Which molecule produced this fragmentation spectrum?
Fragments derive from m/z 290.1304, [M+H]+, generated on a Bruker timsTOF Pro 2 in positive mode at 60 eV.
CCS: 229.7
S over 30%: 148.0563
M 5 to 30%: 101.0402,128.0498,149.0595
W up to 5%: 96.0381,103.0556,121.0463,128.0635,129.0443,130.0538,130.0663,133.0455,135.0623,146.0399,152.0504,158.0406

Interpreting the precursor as [M+H]+ gives M = 290.1304 - 1.0073, i.e. 289.1231 Da.
Even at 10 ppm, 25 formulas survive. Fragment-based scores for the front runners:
C15H16FN3O2 +1.6 ppm, 100%
C7H20FN5O4S +3.9 ppm, 75%
C15H19N3OS -6.1 ppm, 94%
C8H13F2N9O +7.0 ppm, 99%
C10H19N5O3S +7.8 ppm, 79%
C15H16FN3O2 and C8H13F2N9O tie on the fragments. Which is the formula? C15H16FN3O2 (+1.6 ppm, RDBE 9).
The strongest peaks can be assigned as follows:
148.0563 C9H7FN+, loss of C6H10N2O2
146.0399 C9H5FN+, loss of C6H12N2O2
128.0498 C9H6N+, loss of C6H11FN2O2
Which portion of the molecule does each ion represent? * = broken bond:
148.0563 *Cc1c[nH]c2ccc(F)cc12
146.0399 *Cc1c[nH]c2ccc(F)cc12
128.0498 *Cc1c[nH]c2ccc(*)cc12
Record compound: 3-ethyl-1-[2-(5-fluoro-1H-indol-3-yl)acetyl]imidazolidin-4-one [C15H16FN3O2] c12cc(F)ccc1[nH]cc2CC(=O)N1CC(=O)N(CC)C1
